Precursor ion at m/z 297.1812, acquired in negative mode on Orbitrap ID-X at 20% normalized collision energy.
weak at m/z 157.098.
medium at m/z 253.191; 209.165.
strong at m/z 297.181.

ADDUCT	[M-H]-
FORMULA	C15H26N2O4
FRAGMENTS	253.191 C14H25N2O2-, 209.165 C12H21N2O-, 157.098 C7H13N2O2-
NEUTRAL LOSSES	CO2 (carbon dioxide) to 253.191
SMILES	CC1OC(C)C(C(=O)N2CCCN(CC(=O)O)CC2)C1C
